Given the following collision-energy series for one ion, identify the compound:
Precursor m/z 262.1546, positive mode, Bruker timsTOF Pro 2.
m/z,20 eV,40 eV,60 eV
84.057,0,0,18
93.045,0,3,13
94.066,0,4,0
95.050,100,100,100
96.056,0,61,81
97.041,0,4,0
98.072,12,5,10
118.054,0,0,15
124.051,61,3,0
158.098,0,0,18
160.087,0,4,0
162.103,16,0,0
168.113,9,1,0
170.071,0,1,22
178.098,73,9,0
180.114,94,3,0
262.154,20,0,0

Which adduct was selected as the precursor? [M+H]+. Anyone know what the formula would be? C14H19N3O2. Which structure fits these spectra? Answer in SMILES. Cc1ccc(Cn2nccc2NC(=O)CC(C)C)o1. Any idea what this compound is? 3-methyl-N-{1-[(5-methylfuran-2-yl)methyl]-1H-pyrazol-5-yl}butanamide.
